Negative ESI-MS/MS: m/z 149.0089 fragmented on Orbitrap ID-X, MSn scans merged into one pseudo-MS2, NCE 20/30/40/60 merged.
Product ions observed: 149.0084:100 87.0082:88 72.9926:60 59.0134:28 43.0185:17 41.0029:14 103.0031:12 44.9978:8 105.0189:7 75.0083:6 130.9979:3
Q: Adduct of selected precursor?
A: [M-H]-
Q: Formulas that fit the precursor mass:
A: C4H6O6 (-1.7 ppm)
Q: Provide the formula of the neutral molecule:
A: C4H6O6
Q: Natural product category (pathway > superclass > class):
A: Fatty acids / Fatty Acids and Conjugates / Hydroxy fatty acids
Q: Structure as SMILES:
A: O=C(O)C(O)C(O)C(=O)O
Q: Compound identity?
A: Tartaric acid
Q: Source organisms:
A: Punica granatum, Vitis vinifera, Tamarindus indica, Phaseolus vulgaris and others
